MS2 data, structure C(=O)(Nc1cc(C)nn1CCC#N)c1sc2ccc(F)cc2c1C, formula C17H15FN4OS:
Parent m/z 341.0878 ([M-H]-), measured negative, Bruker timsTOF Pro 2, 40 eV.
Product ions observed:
m/e | 122.036 | 145.012 | 164.010 | 165.018
Abundance | 100 | 2 | 6 | 70
ion | C5H4N3O- | C9H5S- | C9H5FS- | C9H6FS-
Ion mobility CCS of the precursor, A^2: 181.0
